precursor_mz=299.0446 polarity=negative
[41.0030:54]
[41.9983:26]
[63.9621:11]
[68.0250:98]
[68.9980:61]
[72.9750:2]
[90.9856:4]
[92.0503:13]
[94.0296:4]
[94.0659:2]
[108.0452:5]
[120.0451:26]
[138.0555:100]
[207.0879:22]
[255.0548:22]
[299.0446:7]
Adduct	[M-H]-
Formula	C10H12N4O5S
Fragments	255.0548 C9H11N4O3S-, 207.0879 C9H11N4O2-, 138.0555 C7H8NO2-, 120.0451 C7H6NO-, 68.9980 C3HO2-, 68.0250 C2H2N3-, 41.9983 CNO-, 41.0030 C2HO-
Neutral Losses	CO2 (carbon dioxide) to 255.0548
Rdbe	7
Name	Tazobactam
Smiles	CC1(Cn2ccnn2)C(C(=O)O)N2C(=O)CC2S1(=O)=O
Instrument	Orbitrap ID-X, MSn scans merged into one pseudo-MS2
Collision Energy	stepped or merged NCE 15/20/40/60
